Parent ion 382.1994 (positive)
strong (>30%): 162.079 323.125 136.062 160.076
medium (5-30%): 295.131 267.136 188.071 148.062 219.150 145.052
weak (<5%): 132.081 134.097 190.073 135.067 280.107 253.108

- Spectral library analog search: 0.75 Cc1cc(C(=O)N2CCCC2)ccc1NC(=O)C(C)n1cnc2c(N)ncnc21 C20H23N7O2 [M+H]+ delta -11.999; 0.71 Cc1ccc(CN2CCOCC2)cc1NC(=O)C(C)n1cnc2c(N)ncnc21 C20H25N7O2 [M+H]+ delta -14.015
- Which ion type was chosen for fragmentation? [M+H]+
- Neutral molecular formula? C19H23N7O2
- Can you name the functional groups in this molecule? amide, benzene ring, imidazole, pyrimidine
- Enter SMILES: Cc1ccc(NC(=O)C(C)n2cnc3c(N)ncnc32)cc1C(=O)NC(C)C
- Instrument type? Bruker timsTOF Pro 2
- Collision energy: 40 eV
- CCS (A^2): 191.5
